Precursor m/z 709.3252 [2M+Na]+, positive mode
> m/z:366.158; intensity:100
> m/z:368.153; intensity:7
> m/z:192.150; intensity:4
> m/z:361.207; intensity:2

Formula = C14H25N5O3S
Smiles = CC(C)c1nn(C)cc1NC(=O)NC1CCN(S(C)(=O)=O)CC1
Instrument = Bruker timsTOF Pro 2
Collision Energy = stepped 20/40/60 eV
Ccs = 264.8
